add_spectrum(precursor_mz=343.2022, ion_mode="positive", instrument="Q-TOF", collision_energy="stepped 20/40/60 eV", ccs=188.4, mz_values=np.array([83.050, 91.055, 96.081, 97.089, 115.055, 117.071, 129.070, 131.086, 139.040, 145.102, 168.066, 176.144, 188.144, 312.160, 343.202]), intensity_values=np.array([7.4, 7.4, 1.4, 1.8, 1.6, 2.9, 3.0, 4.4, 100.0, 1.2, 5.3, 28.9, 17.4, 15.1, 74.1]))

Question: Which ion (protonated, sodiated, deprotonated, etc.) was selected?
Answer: [M+H]+
Question: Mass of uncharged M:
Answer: 342.1943
Question: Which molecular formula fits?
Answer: C20H26N2O3
Question: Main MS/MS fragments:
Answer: 312.160 C19H22NO3+; 188.144 C13H18N+; 176.144 C12H18N+; 168.066 C8H10NO3+; 139.040 C7H7O3+; 131.086 C10H11+; 91.055 C7H7+; 83.050 C5H7O+
Question: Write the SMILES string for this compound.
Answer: C(O)c1cc(C)c(C(=O)NCC2CCCN(C)C2c2ccccc2)o1
